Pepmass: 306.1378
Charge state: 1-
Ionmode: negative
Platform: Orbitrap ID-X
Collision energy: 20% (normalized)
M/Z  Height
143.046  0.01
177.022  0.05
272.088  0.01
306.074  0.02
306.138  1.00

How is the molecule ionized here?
[M-H]-
Molecular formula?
C16H22ClN3O
Which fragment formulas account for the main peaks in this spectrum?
177.022 C9H6ClN2-
Does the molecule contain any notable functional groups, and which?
alcohol; secondary amine; benzene ring; pyridine; aryl chloride
Structure, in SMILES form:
CC(CCCNCCO)Nc1ccnc2cc(Cl)ccc12
Compound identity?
Cletoquine
